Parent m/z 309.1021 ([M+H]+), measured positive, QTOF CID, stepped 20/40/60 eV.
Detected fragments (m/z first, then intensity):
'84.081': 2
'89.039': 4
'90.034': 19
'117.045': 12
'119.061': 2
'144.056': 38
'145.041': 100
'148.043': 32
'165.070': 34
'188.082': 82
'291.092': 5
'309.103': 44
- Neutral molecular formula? C13H16N4O3S
- Top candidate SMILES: C(=O)(NCCN1CCCS1(=O)=O)c1n[nH]c2ccccc12
